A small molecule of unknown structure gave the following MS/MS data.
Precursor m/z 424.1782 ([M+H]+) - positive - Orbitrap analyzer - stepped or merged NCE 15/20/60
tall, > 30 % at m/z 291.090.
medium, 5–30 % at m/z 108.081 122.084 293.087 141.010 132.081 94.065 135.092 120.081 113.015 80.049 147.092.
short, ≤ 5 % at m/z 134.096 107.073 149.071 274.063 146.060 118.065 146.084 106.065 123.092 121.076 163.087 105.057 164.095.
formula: C24H26ClN3O2
groups: amide; tertiary amine; benzene ring; aryl chloride
smiles: O=C(COc1ccc(Cl)cc1)NCC(c1cccn1C)N1CCc2ccccc2C1
